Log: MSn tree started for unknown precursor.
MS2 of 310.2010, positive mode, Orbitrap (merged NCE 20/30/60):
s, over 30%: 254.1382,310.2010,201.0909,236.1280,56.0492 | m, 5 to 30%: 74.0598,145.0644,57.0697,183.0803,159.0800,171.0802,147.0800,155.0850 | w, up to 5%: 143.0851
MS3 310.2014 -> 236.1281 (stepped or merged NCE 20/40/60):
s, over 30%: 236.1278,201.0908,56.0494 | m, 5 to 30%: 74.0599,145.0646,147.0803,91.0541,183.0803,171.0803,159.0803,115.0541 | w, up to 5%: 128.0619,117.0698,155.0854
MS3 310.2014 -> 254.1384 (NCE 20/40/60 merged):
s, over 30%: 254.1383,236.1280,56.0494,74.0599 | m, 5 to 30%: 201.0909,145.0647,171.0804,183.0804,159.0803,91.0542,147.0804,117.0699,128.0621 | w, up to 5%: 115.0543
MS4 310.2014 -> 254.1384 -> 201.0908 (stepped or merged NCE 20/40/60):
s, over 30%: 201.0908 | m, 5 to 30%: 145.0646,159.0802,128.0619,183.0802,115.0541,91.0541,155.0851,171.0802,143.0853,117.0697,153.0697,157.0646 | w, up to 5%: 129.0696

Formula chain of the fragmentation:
C17H28NO4+ -(C4H10O)-> C13H18NO3+
C17H28NO4+ -(C4H8)-> C13H20NO4+ -(H7NO2)-> C13H13O2+
What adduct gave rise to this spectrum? [M+H]+. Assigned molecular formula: C17H27NO4. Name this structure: nadolol. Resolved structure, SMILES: CC(C)(C)NCC(O)COc1cccc2c1CC(O)C(O)C2.
